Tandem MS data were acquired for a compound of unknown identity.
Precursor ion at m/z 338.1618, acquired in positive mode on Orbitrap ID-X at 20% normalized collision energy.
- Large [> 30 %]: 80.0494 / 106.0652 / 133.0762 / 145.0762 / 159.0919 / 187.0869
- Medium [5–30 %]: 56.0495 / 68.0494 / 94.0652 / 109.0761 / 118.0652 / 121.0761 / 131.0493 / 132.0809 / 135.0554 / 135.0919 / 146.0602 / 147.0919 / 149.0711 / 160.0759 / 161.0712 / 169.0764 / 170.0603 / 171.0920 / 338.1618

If [M+H]+ is correct, the neutral compound is 338.1618 - 1.0073 = 337.1545 Da.
Exam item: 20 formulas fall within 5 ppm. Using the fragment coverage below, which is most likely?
C15H20FN5O3 -1.5 ppm, 100%
C18H19N5O2 +1.9 ppm, 100%
C16H24N3O3P -3.0 ppm, 100%
C17H24ClN3O2 -3.5 ppm, 95%
Equal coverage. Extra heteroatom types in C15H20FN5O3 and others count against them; C18H19N5O2 stands (+1.9 ppm, RDBE 12).
Annotated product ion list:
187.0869 C11H11N2O+, loss of C7H9N3O
161.0712 C9H9N2O+, loss of C9H11N3O
147.0919 C9H11N2+, loss of C9H9N3O2
146.0602 C9H8NO+, loss of C9H12N4O
145.0762 C9H9N2+, loss of C9H11N3O2
135.0919 C8H11N2+, loss of C10H9N3O2
133.0762 C8H9N2+, loss of C10H11N3O2
80.0494 C5H6N+, loss of C13H14N4O2
56.0495 C3H6N+, loss of C15H14N4O2
Which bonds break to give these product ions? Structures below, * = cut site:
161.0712 *C1CN(C(=O)Cn2cccc2)C1
80.0494 *Cn1cccc1
56.0495 *C1CN(*)C1
Our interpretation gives 1-(3-(4-(phenoxymethyl)-1H-1,2,3-triazol-1-yl)azetidin-1-yl)-2-(1H-pyrrol-1-yl)ethanone (C18H19N5O2): O=C(Cn1cccc1)N1CC(n2cc(COc3ccccc3)nn2)C1
